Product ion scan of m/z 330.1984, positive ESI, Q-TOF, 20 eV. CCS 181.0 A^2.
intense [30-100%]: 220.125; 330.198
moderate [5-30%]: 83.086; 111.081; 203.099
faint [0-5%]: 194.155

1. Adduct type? [M+H]+
2. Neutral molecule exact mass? 329.1903
3. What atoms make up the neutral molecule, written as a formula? C19H24FN3O
4. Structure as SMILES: N#Cc1cc(F)ccc1N1CCC(NC(=O)CC2CCCC2)CC1
